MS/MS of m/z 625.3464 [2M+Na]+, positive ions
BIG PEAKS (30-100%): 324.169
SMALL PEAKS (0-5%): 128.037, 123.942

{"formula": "C17H23N3O2", "smiles": "n1(CC(=O)N(C)C2CCC(C)CC2)c(=O)[nH]c2ccccc21", "instrument": "Bruker timsTOF Pro 2", "collision_energy": "20 eV", "ccs": "288.0"}
